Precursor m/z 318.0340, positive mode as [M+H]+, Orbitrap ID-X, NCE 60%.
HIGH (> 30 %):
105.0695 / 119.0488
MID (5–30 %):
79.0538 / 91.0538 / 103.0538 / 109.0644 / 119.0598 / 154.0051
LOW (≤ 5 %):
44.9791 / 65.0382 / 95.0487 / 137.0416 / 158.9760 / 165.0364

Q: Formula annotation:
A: C16H12ClNO2S
Q: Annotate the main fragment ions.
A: 154.0051 C7H5ClNO+; 119.0488 C8H7O+; 105.0695 C8H9+; 103.0538 C8H7+; 91.0538 C7H7+; 79.0538 C6H7+
Q: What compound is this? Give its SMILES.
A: O=C(CSc1nc2cc(Cl)ccc2o1)c1ccc(C)cc1
Q: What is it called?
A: 2-[(5-chloro-1,3-benzoxazol-2-yl)sulfanyl]-1-(4-methylphenyl)ethanone
